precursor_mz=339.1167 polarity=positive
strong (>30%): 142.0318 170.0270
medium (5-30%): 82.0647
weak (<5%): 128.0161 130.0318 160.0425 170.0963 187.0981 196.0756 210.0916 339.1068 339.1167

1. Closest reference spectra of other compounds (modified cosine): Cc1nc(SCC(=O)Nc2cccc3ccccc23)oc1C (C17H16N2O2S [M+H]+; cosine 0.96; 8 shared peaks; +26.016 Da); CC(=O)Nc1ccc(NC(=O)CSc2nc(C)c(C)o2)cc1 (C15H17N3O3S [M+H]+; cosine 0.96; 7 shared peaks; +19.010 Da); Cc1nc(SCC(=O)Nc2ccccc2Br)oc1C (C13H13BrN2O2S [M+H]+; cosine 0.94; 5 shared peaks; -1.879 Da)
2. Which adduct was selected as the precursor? [M+H]+
3. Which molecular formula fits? C19H18N2O2S
4. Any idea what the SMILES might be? Cc1nc(SCC(=O)N(c2ccccc2)c2ccccc2)oc1C
5. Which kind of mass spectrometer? Orbitrap ID-X
6. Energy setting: 30% (normalized)
